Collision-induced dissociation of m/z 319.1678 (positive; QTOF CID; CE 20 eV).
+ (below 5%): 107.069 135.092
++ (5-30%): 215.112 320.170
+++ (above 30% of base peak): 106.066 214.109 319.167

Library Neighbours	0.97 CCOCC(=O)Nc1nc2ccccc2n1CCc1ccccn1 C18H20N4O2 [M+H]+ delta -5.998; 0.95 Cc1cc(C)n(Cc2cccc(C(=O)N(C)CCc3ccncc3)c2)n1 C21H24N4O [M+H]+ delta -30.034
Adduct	[M+H]+
Neutral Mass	318.1593
Formula	C18H18N6
Rdbe	13
Groups	benzene ring; pyridine; pyrimidine
Smiles	Cc1nc2c3ccccc3nc(N(C)C(C)c3ccccn3)n2n1
